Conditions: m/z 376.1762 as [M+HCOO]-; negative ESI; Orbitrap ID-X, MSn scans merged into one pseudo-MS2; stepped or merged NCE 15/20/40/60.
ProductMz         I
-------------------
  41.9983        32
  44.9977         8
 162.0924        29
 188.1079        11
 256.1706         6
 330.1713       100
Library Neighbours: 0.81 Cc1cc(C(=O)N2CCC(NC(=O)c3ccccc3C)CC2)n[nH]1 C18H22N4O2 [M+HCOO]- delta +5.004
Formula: C19H25NO4
Fragments: 330.1713 C19H24NO4-; 256.1706 C17H22NO-; 188.1079 C12H14NO-; 162.0924 C10H12NO-; 44.9977 CHO2-; 41.9983 CNO-
Groups: carboxylic acid, amide, benzene ring
Smiles: C12(CC(NC(=O)c3ccccc3C(C)C)CCO1)CC(C(=O)O)C2
